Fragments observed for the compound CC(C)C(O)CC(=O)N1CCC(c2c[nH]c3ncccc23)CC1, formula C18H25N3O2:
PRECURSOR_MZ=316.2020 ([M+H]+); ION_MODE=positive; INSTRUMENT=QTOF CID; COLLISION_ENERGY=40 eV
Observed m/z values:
84.081 (471, C5H10N+), 119.061 (373, C7H7N2+), 131.061 (439, C8H7N2+), 144.069 (146, C9H8N2+), 157.076 (195, C10H9N2+), 171.092 (92, C11H11N2+), 183.092 (177, C12H11N2+), 185.108 (332, C12H13N2+), 200.082 (999, C11H10N3O+), 202.134 (469, C12H16N3+), 228.114 (107, C13H14N3O+), 298.192 (80, C18H24N3O+)
